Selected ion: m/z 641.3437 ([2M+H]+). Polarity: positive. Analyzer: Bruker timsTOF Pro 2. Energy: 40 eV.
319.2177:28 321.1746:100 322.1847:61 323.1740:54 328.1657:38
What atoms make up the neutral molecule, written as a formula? C16H24N4OS.
